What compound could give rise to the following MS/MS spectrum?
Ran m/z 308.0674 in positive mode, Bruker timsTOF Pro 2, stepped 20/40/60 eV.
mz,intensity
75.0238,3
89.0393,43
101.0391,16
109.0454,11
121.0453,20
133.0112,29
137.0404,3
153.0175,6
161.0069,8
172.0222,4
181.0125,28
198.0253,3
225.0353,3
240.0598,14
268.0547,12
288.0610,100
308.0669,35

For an [M+H]+ ion, the uncharged species has mass 308.0674 - 1.0073 = 307.0601 Da.
62 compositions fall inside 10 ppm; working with C14H11F2N3OS (+3.4 ppm; RDBE 10).
Main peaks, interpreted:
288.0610 C14H11FN3OS+, loss of hydrogen fluoride (FH)
268.0547 C14H10N3OS+, loss of F2H2
161.0069 C9H5OS+, loss of C5H7F2N3
Structural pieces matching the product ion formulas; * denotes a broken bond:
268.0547 *C(*)Oc1ccccc1-c1csc(-c2cnn(C)c2)n1
In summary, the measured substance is Cn1cc(-c2nc(-c3ccccc3OC(F)F)cs2)cn1, of composition C14H11F2N3OS.
